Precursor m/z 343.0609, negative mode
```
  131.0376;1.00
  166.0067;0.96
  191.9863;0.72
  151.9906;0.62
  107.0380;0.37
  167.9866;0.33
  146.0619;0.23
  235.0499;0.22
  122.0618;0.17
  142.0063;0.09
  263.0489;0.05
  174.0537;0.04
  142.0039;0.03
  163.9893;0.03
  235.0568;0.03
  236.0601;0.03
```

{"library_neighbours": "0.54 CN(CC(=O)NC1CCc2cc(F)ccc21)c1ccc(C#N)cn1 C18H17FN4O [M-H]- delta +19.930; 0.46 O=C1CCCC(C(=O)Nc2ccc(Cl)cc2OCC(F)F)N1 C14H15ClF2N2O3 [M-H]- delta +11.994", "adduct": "[M-H]-", "neutral_mass": "344.0676", "formula": "C16H13ClN4O3", "precursor_ion": "C16H12ClN4O3-", "groups": "amide, phenol, methoxy, benzene ring, aryl chloride", "smiles": "c1c(OC)cccc1-n1cc(C(=O)Nc2cccc(Cl)c2O)nn1", "instrument": "Bruker timsTOF Pro 2", "collision_energy": "40 eV", "ccs": "185.6"}
